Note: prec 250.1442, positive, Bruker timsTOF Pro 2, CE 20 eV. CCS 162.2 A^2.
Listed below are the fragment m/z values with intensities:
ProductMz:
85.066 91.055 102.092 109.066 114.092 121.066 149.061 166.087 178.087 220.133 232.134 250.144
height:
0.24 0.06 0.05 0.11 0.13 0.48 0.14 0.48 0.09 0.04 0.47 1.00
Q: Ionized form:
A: [M+H]+
Q: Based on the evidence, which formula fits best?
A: C14H19NO3
Q: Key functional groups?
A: amide, benzene ring
Q: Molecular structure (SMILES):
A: Cc1cccc(OCC(=O)NCC2CCCO2)c1
